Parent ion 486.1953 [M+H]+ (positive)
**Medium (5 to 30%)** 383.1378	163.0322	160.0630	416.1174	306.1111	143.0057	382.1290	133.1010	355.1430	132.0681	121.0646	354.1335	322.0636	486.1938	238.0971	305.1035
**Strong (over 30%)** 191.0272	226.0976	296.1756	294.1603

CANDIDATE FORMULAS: C15H28FN7O10 (-0.3 ppm), C27H27N5O2S (-1.1 ppm), C20H32F4N3O2PS (-1.8 ppm), C18H34F2N5O2PS2 (+4.3 ppm); 131 CHNOPSFCl formulas within 5 ppm
FORMULA: C27H27N5O2S
FRAGMENTS: 296.1756 C18H22N3O+; 226.0976 C13H12N3O+; 191.0272 C9H7N2OS+
SMILES: CC(C)CCn1c(SCc2cc(=O)n3ccccc3n2)nc2c(-c3ccccc3)cn(C)c2c1=O
INSTRUMENT: Orbitrap ID-X
COLLISION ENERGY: 45% (normalized)
